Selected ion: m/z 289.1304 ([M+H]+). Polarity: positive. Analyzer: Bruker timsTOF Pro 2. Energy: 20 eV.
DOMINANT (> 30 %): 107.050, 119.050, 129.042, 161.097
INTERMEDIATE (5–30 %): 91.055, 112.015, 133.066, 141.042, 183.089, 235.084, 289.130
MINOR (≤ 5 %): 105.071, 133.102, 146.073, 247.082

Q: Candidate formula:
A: C14H16N4O3
Q: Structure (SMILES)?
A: O=C(NCc1ccccc1OC1CCC1)c1nc(=O)[nH][nH]1
